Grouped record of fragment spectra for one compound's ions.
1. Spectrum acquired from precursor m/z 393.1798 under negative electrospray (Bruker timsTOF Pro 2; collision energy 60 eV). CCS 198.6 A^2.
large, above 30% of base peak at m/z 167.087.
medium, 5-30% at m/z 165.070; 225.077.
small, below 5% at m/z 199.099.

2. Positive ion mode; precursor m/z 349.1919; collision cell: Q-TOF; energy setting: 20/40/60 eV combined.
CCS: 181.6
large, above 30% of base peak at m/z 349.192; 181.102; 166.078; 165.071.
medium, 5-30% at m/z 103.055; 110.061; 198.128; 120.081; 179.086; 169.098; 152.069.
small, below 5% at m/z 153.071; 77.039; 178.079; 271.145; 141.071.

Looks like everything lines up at 348.1816 from 393.1798 as [M+HCOO]-, 348.1846 from 349.1919 as [M+H]+ neutral.
Q: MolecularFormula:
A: C22H24N2O2
Q: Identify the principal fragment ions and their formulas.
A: from the [M+H]+ precursor, 181.102 C14H13+; 166.078 C13H10+; 165.071 C13H9+; 110.061 C6H8NO+; 103.055 C8H7+
Q: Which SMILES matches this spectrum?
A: Cc1noc(C)c1CCC(=O)NCC(c1ccccc1)c1ccccc1
Q: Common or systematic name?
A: 3-(3,5-dimethyl-1,2-oxazol-4-yl)-N-(2,2-diphenylethyl)propanamide
